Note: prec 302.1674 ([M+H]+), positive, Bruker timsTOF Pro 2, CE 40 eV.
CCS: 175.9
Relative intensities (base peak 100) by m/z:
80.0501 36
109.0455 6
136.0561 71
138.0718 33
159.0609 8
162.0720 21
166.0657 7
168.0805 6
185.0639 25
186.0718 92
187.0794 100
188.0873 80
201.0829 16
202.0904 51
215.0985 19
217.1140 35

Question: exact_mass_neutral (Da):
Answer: 301.1590
Question: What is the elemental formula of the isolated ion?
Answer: C17H21FN3O+
Question: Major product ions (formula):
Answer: 202.0904 C12H11FN2+, 188.0873 C12H11FN+, 187.0794 C12H10FN+, 186.0718 C12H9FN+, 136.0561 C8H7FN+
Question: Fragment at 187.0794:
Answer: C12H10FN+
Question: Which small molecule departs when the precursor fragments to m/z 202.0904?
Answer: C5H10NO
Question: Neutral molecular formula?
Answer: C17H20FN3O
Question: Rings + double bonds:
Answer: 9
Question: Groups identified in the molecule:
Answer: urea, benzene ring, pyridine, aryl fluoride
Question: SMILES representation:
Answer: CC(C)NC(=O)N(C)C(c1ccc(F)cc1)c1cccnc1
